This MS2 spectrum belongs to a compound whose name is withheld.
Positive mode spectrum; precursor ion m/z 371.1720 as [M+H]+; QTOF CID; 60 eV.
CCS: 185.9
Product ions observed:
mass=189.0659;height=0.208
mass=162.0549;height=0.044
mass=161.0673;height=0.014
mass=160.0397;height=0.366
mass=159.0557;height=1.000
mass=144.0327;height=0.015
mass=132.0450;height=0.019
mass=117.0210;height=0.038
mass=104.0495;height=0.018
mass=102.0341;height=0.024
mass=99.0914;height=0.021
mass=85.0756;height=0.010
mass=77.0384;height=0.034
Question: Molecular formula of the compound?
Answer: C19H22N4O4
Question: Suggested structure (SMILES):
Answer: COc1ccc2c(=O)n(CC(=O)N3CCN(C(=O)C4CC4)CC3)cnc2c1
Question: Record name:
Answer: 3-[2-(4-cyclopropanecarbonylpiperazin-1-yl)-2-oxoethyl]-7-methoxy-3,4-dihydroquinazolin-4-one
